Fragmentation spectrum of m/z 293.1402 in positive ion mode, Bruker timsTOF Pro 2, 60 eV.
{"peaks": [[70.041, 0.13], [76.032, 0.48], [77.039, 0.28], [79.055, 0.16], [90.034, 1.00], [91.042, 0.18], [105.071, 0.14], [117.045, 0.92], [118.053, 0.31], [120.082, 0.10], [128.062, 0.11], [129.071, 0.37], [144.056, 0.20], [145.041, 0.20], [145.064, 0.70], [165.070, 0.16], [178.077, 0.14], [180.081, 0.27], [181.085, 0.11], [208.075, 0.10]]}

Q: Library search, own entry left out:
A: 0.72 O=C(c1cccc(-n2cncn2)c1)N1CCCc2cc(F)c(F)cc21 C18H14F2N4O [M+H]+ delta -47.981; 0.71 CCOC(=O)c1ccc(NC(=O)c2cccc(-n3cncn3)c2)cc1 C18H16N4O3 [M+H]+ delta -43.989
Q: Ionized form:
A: [M+H]+
Q: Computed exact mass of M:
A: 292.1324
Q: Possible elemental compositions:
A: C11H21ClF4N2 (-0.1 ppm), C17H16N4O (+1.8 ppm), C13H21FO6 (+2.4 ppm), C17H24S2 (+3.4 ppm), C14H22F2O2S (+7.1 ppm); 25 CHNOPSFCl formulas within 10 ppm
Q: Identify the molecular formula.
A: C17H16N4O
Q: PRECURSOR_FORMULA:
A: C17H17N4O+
Q: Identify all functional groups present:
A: amide, benzene ring
Q: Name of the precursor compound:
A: N-(2,5-dimethylphenyl)-3-(1H-1,2,4-triazol-1-yl)benzamide
Q: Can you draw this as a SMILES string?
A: Cc1ccc(C)c(NC(=O)c2cccc(-n3cncn3)c2)c1
